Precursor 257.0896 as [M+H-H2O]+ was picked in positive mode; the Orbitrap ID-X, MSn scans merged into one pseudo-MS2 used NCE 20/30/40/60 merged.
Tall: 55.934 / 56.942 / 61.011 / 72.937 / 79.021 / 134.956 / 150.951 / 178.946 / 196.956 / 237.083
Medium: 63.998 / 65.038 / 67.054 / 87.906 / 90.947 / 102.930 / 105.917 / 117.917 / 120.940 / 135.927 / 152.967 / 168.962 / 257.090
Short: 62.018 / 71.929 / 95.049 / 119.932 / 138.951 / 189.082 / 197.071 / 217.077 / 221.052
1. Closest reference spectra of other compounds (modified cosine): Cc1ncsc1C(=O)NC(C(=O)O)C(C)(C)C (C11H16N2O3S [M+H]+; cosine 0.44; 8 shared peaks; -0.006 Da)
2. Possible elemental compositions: C12H13F3N2O2 (-0.1 ppm), C7H14ClF3N6 (+3.0 ppm), C9H20ClFN2O2S (+4.0 ppm), C15H15FN2S (-4.0 ppm); 15 CHNOPSFCl formulas within 5 ppm
3. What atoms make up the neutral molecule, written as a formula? C12H13F3N2O2
4. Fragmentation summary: 237.083 C12H11F2N2O+, 221.052 C11H7F2N2O+, 217.077 C12H10FN2O+, 189.082 C11H10FN2+, 95.049 C6H7O+, 67.054 C5H7+, 65.038 C5H5+
5. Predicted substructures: carboxylic acid, pyridine, pyrrolidine, trifluoromethyl
6. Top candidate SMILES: C1C(C)C(C(=O)O)CN1c1ncccc1C(F)(F)F
